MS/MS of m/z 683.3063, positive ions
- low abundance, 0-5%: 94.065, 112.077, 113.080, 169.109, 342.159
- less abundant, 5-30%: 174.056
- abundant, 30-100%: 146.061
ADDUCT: [2M+H]+
FORMULA: C17H19N5O3
FRAGMENTS: 174.056 C10H8NO2+; 169.109 C7H13N4O+; 146.061 C9H8NO+
SMILES: COC1CN(C(=O)CN2Cc3ccccc3C2=O)CC1c1c[nH]nn1
NAME: 2-{2-[(3S,4S)-3-methoxy-4-(1H-1,2,3-triazol-4-yl)pyrrolidin-1-yl]-2-oxoethyl}-2,3-dihydro-1H-isoindol-1-one
INSTRUMENT: Bruker timsTOF Pro 2
COLLISION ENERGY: 60 eV
CCS: 257.2
